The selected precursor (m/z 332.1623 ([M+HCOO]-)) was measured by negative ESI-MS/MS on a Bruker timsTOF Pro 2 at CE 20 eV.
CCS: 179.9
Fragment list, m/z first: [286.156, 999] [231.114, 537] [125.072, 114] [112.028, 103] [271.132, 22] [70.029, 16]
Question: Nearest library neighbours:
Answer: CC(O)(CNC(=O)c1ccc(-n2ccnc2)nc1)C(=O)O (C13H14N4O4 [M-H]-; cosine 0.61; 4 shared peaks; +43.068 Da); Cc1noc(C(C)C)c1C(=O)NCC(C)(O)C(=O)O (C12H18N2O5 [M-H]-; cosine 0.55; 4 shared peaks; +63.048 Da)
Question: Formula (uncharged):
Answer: C16H21N3O2
Question: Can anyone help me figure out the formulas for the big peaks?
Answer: 286.156 C16H20N3O2-; 125.072 C6H9N2O-
Question: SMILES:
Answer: CCc1noc(C)c1NC(=O)NC(C)(C)c1ccccc1
